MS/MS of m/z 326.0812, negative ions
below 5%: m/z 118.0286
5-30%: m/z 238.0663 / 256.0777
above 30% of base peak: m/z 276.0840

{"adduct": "[M-H]-", "neutral_mass": "327.0882", "candidate_formulas": "C16H13F4NO2 (+0.7 ppm), C8H16Cl2FN9 (-1.5 ppm), C9H18F5N3S2 (+6.9 ppm); 67 CHNOPSFCl formulas within 10 ppm", "formula": "C16H13F4NO2", "fragments": "276.0840 C15H12F2NO2-; 256.0777 C15H11FNO2-; 238.0663 C15H9FNO-", "name": "2-(difluoromethoxy)-N-[(1R)-1-(2,4-difluorophenyl)ethyl]benzamide", "smiles": "CC(NC(=O)c1ccccc1OC(F)F)c1ccc(F)cc1F", "instrument": "Bruker timsTOF Pro 2", "collision_energy": "20 eV", "ccs": "176.8"}
